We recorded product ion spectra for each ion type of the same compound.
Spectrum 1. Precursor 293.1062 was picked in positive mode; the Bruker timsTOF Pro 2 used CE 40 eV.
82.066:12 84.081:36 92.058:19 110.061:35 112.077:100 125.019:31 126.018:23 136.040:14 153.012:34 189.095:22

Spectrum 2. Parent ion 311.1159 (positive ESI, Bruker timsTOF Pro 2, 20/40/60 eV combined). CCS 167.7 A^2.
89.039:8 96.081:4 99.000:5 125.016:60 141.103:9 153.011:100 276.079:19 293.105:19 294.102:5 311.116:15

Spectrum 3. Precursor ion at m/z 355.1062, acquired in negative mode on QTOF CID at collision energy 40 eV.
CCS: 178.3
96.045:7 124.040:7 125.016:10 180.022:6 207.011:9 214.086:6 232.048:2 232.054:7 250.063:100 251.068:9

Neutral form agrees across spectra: 310.1095 from 293.1062 as [M+H-H2O]+, 310.1086 from 311.1159 as [M+H]+, 310.1080 from 355.1062 as [M+HCOO]-.
{"formula": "C15H19ClN2O3", "fragments": "from the [M+HCOO]- precursor, 250.063 C13H13ClNO2-, 232.054 C13H11ClNO-, 125.016 C7H6Cl-, 124.040 C6H6NO2-, 96.045 C5H6NO-", "smiles": "Cc1c(Cl)cccc1C(=O)N1CCCC(O)(CC(N)=O)C1"}
